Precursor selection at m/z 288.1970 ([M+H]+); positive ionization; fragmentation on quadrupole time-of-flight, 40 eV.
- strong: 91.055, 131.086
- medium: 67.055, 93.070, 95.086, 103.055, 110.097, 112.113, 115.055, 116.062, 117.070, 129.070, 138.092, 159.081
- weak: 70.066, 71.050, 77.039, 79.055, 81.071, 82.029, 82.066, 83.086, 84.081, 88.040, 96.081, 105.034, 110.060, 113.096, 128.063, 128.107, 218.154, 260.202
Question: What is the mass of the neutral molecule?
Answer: 287.1885
Question: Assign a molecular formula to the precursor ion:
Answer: C18H26NO2+
Question: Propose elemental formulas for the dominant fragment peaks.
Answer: 131.086 C10H11+, 95.086 C7H11+, 91.055 C7H7+
Question: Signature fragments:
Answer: 91.055 = benzyl/tropylium
Question: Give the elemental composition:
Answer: C18H25NO2
Question: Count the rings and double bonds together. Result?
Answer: 7
Question: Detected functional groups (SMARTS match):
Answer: amide; alcohol; benzene ring
Question: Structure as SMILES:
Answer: O=C(N1CCCC(CO)CC1)C1(Cc2ccccc2)CC1
